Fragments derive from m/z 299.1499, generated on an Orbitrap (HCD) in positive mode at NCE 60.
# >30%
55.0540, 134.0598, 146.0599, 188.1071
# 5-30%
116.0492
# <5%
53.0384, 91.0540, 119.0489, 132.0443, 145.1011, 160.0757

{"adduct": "[M+H]+", "neutral_mass": "298.1430", "precursor_ion": "C16H19N4O2+", "fragments": "188.1071 C12H14NO+; 146.0599 C9H8NO+; 134.0598 C8H8NO+; 132.0443 C8H6NO+; 116.0492 C8H6N+; 91.0540 C7H7+; 55.0540 C4H7+", "diagnostic_ions": "91.0540 = benzyl/tropylium", "formula": "C16H18N4O2", "rdbe": "10", "groups": "amide, lactam, benzene ring, pyrazole", "smiles": "CC(C)C(C(=O)Nc1cn[nH]c1)N1Cc2ccccc2C1=O"}
